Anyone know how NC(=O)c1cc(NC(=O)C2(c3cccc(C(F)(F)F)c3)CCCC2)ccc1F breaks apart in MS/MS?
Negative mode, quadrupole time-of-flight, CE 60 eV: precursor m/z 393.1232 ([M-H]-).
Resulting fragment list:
mass,Rel. Int.
211.074,100
185.057,33
213.090,18
193.083,18
153.072,12
173.077,12
171.062,10
153.069,6
CCS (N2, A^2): 192.7
